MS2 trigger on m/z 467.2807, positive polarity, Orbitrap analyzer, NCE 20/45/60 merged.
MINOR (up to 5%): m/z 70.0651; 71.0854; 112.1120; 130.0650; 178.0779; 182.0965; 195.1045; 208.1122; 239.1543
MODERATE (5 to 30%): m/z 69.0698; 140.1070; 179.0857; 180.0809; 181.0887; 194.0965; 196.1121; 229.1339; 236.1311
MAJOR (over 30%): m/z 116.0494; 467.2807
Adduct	[M+H]+
Formula	C30H34N4O
Groups	amide; tertiary amine; aniline nitrogen; nitrile; benzene ring; piperazine
Smiles	N#Cc1ccc(CNC(=O)CCCCCN2CCN(c3ccccc3-c3ccccc3)CC2)cc1
